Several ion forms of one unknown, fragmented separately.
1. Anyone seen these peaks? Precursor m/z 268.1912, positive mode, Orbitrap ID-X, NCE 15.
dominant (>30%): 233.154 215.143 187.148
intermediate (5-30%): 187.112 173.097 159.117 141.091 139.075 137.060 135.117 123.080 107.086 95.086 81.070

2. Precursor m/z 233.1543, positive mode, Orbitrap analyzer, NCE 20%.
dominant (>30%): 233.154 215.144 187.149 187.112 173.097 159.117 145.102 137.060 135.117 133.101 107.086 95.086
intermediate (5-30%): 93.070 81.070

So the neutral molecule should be 250.1574 from 268.1912 as [M+NH4]+; 250.1576 from 233.1543 as [M+H-H2O]+.
Q: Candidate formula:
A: C15H22O3
Q: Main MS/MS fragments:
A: from the [M+H-H2O]+ precursor, 215.144 C15H19O+; 187.149 C14H19+; 187.112 C13H15O+; 159.117 C12H15+; 95.086 C7H11+
Q: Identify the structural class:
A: Prenol lipids / Terpene lactones
Q: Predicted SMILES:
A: C=CC(C)(O)CCC=C(C)C1CC=C(C)C(=O)O1
